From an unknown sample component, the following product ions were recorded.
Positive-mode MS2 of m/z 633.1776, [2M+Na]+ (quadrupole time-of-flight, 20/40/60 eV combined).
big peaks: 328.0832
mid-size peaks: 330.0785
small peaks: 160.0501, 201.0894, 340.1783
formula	C15H16ClN3O2
smiles	Cn1cnc(C(=O)N2CCC(Oc3ccccc3Cl)C2)c1
